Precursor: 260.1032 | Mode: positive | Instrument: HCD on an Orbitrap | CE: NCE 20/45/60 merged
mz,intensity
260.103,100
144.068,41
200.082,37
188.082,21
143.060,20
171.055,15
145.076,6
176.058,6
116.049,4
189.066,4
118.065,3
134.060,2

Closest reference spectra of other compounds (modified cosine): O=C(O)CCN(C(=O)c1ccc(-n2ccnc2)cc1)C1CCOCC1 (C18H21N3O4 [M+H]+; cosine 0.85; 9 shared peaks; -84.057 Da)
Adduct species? [M+H]+
From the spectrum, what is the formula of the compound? C13H13N3O3
What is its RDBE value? 9
Which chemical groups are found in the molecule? carboxylic acid; amide; benzene ring; imidazole
2D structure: O=C(O)CCNC(=O)c1cccc(-n2ccnc2)c1
